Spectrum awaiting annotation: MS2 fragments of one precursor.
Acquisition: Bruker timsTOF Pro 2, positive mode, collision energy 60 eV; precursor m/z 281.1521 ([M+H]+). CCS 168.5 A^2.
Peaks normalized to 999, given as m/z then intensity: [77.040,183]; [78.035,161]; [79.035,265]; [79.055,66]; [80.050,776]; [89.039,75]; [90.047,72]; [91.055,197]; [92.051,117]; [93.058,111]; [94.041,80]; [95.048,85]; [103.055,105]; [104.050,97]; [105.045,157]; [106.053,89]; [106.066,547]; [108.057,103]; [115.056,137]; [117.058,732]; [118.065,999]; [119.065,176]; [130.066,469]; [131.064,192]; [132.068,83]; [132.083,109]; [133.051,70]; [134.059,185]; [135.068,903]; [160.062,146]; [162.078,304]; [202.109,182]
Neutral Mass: 280.1436
Precursor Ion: C15H17N6+
Fragments: 135.068 C6H7N4+, 118.065 C8H8N+, 80.050 C5H6N+
Formula: C15H16N6
Rdbe: 11
Groups: pyridine, pyrrolidine
Smiles: Cc1nc2ccc(N3CCCC3c3cccnc3)nn2n1
